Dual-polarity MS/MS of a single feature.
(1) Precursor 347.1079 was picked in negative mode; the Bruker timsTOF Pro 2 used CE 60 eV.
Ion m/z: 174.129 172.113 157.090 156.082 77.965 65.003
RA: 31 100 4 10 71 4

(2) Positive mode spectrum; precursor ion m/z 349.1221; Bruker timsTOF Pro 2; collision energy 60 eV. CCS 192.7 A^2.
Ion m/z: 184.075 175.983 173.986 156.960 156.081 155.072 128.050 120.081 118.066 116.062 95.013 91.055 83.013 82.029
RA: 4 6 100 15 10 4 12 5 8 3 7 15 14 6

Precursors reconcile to 348.1152 from 347.1079 as [M-H]-; 348.1148 from 349.1221 as [M+H]+.
Formula: C17H20N2O4S
Fragments: from the [M+H]+ precursor, 173.986 C5H4NO4S+, 156.960 C5HO4S+, 156.081 C11H10N+, 128.050 C9H6N+, 91.055 C7H7+
Smiles: CC(C)(C)c1ccc2c(c1)CCN2C(=O)c1coc(S(N)(=O)=O)c1
